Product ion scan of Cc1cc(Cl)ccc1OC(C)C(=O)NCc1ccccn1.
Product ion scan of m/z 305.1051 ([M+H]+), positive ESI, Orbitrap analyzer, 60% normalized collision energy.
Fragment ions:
# S >30%
107.0602 [C6H7N2+]
# M 5-30%
93.0571 [C6H7N+] 105.0571 106.0650 110.0599 125.0151 [C7H6Cl+] 169.0415 [C9H10ClO+]
# W <5%
105.0697 [C8H9+] 109.0759 [C6H9N2+] 135.0915 [C8H11N2+] 141.0101 [C7H6ClO+] 141.0464 [C8H10Cl+]
